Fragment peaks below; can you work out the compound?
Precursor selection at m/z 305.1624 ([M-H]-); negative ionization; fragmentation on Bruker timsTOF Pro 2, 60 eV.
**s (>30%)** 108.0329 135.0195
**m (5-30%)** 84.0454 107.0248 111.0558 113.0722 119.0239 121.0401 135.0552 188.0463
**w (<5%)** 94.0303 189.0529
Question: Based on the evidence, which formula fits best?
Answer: C15H22N4O3
Question: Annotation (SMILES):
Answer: CC(C)COc1ccc(NC(=O)N2CCNC(=O)C2C)cn1
Question: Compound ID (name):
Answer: 2-methyl-N-[6-(2-methylpropoxy)pyridin-3-yl]-3-oxopiperazine-1-carboxamide
